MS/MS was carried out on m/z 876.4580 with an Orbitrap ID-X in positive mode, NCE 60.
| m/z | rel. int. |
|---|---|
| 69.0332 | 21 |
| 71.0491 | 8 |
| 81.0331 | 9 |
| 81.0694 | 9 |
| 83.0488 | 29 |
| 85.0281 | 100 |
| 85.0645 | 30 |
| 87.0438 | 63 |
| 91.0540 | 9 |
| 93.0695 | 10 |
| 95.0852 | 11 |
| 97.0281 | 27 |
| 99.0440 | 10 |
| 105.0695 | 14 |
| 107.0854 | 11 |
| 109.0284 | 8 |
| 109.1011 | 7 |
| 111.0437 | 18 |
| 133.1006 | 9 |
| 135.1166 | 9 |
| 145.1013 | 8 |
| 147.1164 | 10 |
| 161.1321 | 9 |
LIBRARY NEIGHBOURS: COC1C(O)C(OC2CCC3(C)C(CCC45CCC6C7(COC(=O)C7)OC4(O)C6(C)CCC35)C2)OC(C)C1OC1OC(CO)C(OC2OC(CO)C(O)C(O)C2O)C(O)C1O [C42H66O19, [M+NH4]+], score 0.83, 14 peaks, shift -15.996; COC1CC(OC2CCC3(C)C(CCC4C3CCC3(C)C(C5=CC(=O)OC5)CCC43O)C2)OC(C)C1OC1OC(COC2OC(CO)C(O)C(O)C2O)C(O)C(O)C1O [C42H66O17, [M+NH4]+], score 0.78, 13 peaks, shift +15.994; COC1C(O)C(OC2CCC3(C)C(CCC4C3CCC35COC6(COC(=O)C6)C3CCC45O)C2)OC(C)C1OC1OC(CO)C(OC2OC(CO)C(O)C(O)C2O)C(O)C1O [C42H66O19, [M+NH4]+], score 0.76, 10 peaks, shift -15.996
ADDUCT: [M+NH4]+
FORMULA: C42H66O18
CLASS: Steroids and steroid derivatives / Steroid lactones
SMILES: COC1CC(OC2CCC3(C)C(CCC4C3CCC3(C)C(C5=CC(=O)OC5)C(O)CC43O)C2)OC(C)C1OC1OC(COC2OC(CO)C(O)C(O)C2O)C(O)C(O)C1O
